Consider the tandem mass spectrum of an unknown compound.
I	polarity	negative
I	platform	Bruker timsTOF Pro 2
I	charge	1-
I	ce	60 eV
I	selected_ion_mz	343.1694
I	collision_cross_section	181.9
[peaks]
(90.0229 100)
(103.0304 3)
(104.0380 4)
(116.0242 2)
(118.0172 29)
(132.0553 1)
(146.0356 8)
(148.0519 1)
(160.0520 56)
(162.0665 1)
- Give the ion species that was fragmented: [M-H]-
- What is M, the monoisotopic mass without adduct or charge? 344.1761
- Which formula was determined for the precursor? C17H20FN6O-
- What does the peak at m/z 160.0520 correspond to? C8H6N3O-
- Precursor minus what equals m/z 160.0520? C9H14FN3
- Which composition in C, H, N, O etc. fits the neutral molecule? C17H21FN6O
- Inferred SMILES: CN(CC1CC(F)CN1Cc1ccnn1C)C(=O)c1c[nH]c(C#N)c1
